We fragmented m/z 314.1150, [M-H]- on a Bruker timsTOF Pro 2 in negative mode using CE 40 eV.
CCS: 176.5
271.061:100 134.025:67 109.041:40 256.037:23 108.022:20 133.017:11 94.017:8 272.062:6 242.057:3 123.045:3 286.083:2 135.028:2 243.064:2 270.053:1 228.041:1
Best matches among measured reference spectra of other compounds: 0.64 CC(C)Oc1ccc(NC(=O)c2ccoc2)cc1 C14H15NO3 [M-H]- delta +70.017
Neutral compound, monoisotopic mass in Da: 315.1219
Formula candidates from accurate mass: C16H17N3O4 (+1.2 ppm), C11H20F3N3O2S (-1.8 ppm), C13H24ClF2NOS (-3.9 ppm), C16H20ClF2NO (+6.8 ppm); 43 CHNOPSFCl formulas within 10 ppm
Predicted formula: C16H17N3O4
Propose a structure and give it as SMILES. COc1ccc2c(c1)C(NC(=O)c1cnc(OC)nc1)CCO2
